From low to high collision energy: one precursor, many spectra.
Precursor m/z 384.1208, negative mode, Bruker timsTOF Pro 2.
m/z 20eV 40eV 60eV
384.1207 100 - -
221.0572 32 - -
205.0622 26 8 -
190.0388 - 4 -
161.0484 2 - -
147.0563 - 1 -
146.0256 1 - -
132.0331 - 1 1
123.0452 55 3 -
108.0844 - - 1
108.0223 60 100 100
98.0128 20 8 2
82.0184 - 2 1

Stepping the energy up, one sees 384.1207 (C19H18N3O6-) lose its lead to 108.0223 (C4H2N3O-).
1. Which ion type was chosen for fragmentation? [M-H]-
2. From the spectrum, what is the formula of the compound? C19H19N3O6
3. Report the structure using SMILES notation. COc1ccc(OCC(=O)Nc2nonc2-c2ccc(OC)c(OC)c2)cc1
